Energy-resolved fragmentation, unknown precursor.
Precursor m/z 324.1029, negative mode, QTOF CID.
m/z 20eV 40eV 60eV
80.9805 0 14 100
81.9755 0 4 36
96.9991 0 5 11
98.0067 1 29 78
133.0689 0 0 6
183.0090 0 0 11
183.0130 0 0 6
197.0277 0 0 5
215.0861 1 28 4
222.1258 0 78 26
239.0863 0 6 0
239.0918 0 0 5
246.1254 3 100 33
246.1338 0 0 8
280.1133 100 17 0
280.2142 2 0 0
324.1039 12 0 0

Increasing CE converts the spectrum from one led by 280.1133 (C13H18N3O2S-) to one led by 80.9805 (C4HS-).
ADDUCT	[M-H]-
FRAGMENTS	280.1133 C13H18N3O2S-; 98.0067 C4H4NS-; 96.9991 C4H3NS-; 80.9805 C4HS-
FORMULA	C14H19N3O4S
SMILES	c1c(C(=O)O)csc1NC(=O)C1CCN(C(=O)N(C)C)CC1
